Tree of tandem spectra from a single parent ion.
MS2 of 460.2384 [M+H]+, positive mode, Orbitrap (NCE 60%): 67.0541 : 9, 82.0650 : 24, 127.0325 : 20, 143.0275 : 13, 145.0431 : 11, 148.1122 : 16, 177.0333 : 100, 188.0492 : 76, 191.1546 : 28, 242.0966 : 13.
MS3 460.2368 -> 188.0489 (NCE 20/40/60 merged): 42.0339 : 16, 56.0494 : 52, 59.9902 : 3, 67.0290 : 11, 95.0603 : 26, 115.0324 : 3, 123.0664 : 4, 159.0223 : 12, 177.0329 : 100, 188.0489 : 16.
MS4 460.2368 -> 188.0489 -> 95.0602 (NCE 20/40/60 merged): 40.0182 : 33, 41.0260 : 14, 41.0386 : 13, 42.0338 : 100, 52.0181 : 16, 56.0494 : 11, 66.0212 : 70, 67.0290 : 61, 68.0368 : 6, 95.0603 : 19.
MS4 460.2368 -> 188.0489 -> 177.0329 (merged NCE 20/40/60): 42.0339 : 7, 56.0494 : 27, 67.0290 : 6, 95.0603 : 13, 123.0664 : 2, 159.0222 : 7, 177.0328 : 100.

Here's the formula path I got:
C23H34N5O3S+ -(C17H24N2O)-> C6H10N3O2S+ -(CH3NO2S)-> C5H7N2+
1. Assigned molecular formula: C23H33N5O3S
2. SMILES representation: CCn1cnc(S(=O)(=O)N2CCC(C(=O)N3CCN(c4cc(C)ccc4C)CC3)CC2)c1
3. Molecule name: 1-(2,5-DIMETHYLPHENYL)-4-{1-[(1-ETHYL-1H-IMIDAZOL-4-YL)SULFONYL]PIPERIDINE-4-CARBONYL}PIPERAZINE
